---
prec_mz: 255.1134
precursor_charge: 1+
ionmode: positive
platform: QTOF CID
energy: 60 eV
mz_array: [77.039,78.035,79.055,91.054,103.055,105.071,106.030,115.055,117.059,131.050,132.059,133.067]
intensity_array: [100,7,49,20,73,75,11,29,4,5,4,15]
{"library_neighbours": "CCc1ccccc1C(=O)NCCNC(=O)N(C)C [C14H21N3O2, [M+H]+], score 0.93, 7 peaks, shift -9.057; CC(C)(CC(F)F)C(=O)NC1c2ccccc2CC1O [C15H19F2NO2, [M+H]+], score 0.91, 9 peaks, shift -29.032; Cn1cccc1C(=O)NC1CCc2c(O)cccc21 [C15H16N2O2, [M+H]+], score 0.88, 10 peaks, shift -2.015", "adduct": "[M+H]+", "candidate_formulas": "C15H14N2O2 (+2.3 ppm), C12H18ClF3 (+4.8 ppm), C10H14F4N2O (+7.5 ppm), C7H19ClN6S (-7.6 ppm); 18 CHNOPSFCl formulas within 10 ppm", "formula": "C15H14N2O2", "fragments": "133.067 C9H9O+; 115.055 C9H7+; 106.030 C6H4NO+; 105.071 C8H9+; 103.055 C8H7+; 91.054 C7H7+; 79.055 C6H7+; 77.039 C6H5+", "smiles": "C(NC1c2ccccc2CC1O)c1ccc(C#N)o1", "name": "5-{[(2-hydroxy-2,3-dihydro-1H-inden-1-yl)amino]methyl}furan-2-carbonitrile"}
